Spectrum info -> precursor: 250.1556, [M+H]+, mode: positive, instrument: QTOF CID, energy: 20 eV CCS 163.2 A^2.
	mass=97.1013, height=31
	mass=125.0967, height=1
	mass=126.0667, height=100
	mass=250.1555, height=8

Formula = C13H19N3O2
Smiles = Cc1cc(NC(=O)C2CCCCCC2)nc(=O)[nH]1
